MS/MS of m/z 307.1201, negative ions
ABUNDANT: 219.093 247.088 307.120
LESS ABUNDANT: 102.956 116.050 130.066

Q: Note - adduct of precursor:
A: [M-H]-
Q: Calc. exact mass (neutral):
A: 308.1273
Q: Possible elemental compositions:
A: C17H16N4O2 (+0.2 ppm), C10H21F4N2O2P (-1.0 ppm), C14H25FO2S2 (-2.0 ppm), C14H20ClF3N2 (+2.2 ppm); 18 CHNOPSFCl formulas within 5 ppm
Q: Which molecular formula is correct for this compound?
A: C17H16N4O2
Q: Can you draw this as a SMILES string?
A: COc1ccccc1NC(=O)Cn1cc(-c2ccccc2)nn1
Q: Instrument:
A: Orbitrap ID-X
Q: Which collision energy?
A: 20% (normalized)
